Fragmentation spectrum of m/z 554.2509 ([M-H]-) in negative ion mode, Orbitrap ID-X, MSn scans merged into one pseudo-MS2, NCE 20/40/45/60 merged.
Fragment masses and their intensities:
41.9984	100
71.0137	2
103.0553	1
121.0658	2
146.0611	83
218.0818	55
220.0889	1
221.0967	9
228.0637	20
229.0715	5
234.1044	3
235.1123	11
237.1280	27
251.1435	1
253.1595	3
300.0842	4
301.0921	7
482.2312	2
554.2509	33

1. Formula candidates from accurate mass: C24H38ClN7O6 (+1.7 ppm), C32H36F3NO4 (-2.6 ppm), C27H43Cl2N5OS (+3.0 ppm), C33H34F5NO (+3.8 ppm), C33H37N3O3S (+4.7 ppm); 162 CHNOPSFCl formulas within 5 ppm
2. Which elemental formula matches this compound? C32H36F3NO4
3. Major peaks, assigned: 237.1280 C17H17O-; 228.0637 C11H9F3NO-; 218.0818 C12H12NO3-; 146.0611 C9H8NO-; 41.9984 CNO-
4. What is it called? Adomeglivant
5. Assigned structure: Cc1cc(OC(CCC(F)(F)F)c2ccc(C(=O)NCCC(=O)O)cc2)cc(C)c1-c1ccc(C(C)(C)C)cc1
